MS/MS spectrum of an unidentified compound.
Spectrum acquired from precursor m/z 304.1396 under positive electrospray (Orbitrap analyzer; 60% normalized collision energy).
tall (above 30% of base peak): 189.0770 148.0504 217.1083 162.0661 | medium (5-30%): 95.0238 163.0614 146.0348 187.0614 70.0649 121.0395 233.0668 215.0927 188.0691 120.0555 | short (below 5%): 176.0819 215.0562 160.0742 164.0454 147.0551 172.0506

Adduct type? [M+H]+. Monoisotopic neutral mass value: 303.1331. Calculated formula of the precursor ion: C14H18N5O3+. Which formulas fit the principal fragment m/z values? 233.0668 C10H9N4O3+, 217.1083 C11H13N4O+, 189.0770 C9H9N4O+, 187.0614 C9H7N4O+, 162.0661 C8H8N3O+, 148.0504 C7H6N3O+, 146.0348 C7H4N3O+, 70.0649 C4H8N+. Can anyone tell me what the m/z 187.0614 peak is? C9H7N4O+. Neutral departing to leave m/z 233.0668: C4H9N. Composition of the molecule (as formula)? C14H17N5O3. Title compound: pipemidic acid. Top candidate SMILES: CCn1cc(C(=O)O)c(=O)c2cnc(N3CCNCC3)nc21.
